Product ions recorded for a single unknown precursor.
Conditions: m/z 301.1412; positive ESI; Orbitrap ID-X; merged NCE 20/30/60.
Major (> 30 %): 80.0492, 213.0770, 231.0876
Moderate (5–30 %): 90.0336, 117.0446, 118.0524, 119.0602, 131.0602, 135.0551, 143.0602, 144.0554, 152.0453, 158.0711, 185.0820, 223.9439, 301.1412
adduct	[M+H]+
formula	C14H16N6O2
smiles	CC1=C(C(=O)OC(C)C)C(c2cccnc2)n2nnnc2N1
